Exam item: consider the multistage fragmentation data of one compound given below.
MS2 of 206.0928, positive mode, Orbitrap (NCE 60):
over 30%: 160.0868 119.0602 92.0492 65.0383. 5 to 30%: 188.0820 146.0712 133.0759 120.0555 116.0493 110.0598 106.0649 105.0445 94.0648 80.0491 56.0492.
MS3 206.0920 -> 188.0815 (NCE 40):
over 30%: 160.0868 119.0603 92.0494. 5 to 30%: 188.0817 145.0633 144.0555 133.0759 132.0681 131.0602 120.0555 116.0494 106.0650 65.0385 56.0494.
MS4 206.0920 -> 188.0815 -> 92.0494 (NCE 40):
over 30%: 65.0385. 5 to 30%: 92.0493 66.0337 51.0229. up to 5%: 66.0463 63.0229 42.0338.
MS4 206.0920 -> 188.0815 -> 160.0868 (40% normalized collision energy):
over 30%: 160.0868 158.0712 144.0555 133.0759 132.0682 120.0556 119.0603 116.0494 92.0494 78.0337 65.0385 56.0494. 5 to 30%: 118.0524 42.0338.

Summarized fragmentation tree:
C10H12N3O2+ -(H2O)-> C10H10N3O+ -(CO)-> C9H10N3+
Q: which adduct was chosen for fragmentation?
[M+H]+
Which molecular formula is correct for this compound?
C10H11N3O2
Please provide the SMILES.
Cc1nc2c(cc1C(=O)O)c(C)nn2C
